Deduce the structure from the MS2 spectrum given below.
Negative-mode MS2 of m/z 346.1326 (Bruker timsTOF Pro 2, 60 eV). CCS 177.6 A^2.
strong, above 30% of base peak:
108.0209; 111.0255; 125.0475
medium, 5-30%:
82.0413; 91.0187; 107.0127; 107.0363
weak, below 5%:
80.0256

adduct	[M-H]-
neutral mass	347.1394
fragments	111.0255 C6H4FO-, 108.0209 C4H2N3O-, 107.0363 C4H3N4-, 91.0187 C6H3O-, 82.0413 C3H4N3-, 80.0256 C3H2N3-
formula	C16H18FN5O3
smiles	NC(=O)c1ncn(C2CCN(C(=O)c3c(O)cccc3F)CC2)c1N
name	5-amino-1-[1-(2-fluoro-6-hydroxybenzoyl)piperidin-4-yl]-1H-imidazole-4-carboxamide
